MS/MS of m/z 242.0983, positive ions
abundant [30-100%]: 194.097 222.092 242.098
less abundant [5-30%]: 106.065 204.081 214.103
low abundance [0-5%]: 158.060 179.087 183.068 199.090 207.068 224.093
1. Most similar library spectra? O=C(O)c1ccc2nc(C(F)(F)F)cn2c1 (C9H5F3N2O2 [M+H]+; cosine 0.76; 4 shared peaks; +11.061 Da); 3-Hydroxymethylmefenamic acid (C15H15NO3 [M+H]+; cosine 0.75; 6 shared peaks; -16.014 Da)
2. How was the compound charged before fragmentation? [M+H-CH3OH]+
3. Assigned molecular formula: C16H16FNO2
4. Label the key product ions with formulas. 222.092 C15H12NO+; 214.103 C14H13FN+; 204.081 C15H10N+; 194.097 C14H12N+; 158.060 C10H8NO+; 106.065 C7H8N+
5. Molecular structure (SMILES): COCc1cccc(NC(=O)Cc2ccccc2F)c1
6. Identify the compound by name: 2-(2-fluorophenyl)-N-[3-(methoxymethyl)phenyl]acetamide
7. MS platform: Bruker timsTOF Pro 2
8. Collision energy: 20 eV
9. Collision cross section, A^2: 147.9
